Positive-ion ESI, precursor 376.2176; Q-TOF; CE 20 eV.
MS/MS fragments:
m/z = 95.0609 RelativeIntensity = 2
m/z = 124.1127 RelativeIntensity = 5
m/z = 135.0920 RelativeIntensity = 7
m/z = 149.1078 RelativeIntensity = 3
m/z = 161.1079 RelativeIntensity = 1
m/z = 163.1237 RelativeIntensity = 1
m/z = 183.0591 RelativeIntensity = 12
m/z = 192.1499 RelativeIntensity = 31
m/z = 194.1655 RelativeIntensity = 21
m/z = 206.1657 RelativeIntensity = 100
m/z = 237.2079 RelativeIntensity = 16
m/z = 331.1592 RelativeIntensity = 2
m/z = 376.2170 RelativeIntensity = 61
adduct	[M+H]+
neutral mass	375.2093
formula	C19H29N5OS
groups	tertiary amine; urea; piperidine; thiophene; pyrazole
smiles	CCN1CCCC(CN(C)C(=O)Nc2cscc2C)C1c1cnn(C)c1
